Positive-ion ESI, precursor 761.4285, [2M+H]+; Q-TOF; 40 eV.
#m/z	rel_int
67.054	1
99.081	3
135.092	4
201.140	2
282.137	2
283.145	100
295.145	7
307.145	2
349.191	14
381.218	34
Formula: C23H28N2O3
Precursor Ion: C46H57N4O6+
Fragments: 381.218 C23H29N2O3+; 349.191 C22H25N2O2+; 295.145 C18H19N2O2+; 283.145 C17H19N2O2+; 135.092 C8H11N2+
Smiles: COCC(Nc1ccc2c(c1)N(C(=O)Cc1cccc(OC)c1)CC2)C1CC1
